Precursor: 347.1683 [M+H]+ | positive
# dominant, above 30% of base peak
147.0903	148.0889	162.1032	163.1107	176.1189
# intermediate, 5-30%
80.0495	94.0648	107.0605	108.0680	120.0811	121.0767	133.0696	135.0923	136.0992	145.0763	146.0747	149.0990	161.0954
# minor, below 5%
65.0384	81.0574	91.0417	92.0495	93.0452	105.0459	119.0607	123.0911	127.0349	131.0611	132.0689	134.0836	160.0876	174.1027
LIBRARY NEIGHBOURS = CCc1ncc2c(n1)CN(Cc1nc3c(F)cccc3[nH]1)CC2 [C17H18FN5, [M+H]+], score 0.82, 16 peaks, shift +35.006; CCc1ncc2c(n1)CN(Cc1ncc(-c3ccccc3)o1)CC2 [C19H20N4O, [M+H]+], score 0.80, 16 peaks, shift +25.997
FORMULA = C18H20F2N4O
PRECURSOR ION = C18H21F2N4O+
SMILES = CCc1ncc2c(n1)CN(CC(=O)NCc1cc(F)cc(F)c1)CC2
NAME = N-[(3,5-difluorophenyl)methyl]-2-{2-ethyl-5H,6H,7H,8H-pyrido[3,4-d]pyrimidin-7-yl}acetamide
INSTRUMENT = Bruker timsTOF Pro 2
COLLISION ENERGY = 60 eV
CCS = 176.0
